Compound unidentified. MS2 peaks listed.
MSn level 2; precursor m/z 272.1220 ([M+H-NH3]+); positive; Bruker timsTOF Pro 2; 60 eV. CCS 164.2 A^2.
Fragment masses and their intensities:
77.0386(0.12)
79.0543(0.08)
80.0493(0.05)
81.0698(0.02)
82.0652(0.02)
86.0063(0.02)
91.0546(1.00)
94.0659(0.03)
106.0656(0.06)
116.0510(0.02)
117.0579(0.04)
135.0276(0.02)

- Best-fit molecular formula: C15H20N4S
- What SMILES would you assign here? C1(C)CC(CN)CN1c1nnc(Cc2ccccc2)s1
- Identified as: 1-[1-(5-benzyl-1,3,4-thiadiazol-2-yl)-5-methylpyrrolidin-3-yl]methanamine
